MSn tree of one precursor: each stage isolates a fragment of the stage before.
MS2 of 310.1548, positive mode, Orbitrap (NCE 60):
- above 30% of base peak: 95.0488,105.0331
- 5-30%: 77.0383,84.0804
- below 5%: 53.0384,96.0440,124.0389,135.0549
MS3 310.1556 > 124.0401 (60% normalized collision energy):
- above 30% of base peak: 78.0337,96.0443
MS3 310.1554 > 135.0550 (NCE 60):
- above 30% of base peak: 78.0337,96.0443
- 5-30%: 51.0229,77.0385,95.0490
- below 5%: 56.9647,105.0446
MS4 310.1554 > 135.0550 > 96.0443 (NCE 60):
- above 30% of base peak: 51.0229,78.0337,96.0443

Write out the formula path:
C18H20N3O2+ -(C11H13NO)-> C7H7N2O+ -(C2HN)-> C5H6NO+
{"adduct": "[M+H]+", "formula": "C18H19N3O2", "smiles": "O=C(NC1CCCN(C(=O)c2ccccc2)C1)c1ccccn1"}
